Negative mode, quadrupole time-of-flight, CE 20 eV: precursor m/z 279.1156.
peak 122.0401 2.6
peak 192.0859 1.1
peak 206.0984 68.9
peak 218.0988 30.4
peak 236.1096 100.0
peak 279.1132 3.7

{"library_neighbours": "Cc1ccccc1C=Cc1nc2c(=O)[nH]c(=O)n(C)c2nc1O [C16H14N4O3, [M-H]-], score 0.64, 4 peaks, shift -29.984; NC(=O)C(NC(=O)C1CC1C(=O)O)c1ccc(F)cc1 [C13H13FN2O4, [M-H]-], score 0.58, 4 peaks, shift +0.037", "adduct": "[M-H]-", "candidate_formulas": "C14H17FN2O3 (+2.0 ppm), C9H18ClFN6O (+5.0 ppm), C8H18FN6O2P (+5.7 ppm), C17H16N2O2 (+6.1 ppm); 24 CHNOPSFCl formulas within 10 ppm", "formula": "C14H17FN2O3", "fragments": "236.1096 C13H15FNO2-, 218.0988 C13H13FNO-, 206.0984 C12H13FNO-", "smiles": "CC1OCCC1C(=O)NC(C(N)=O)c1ccc(F)cc1"}
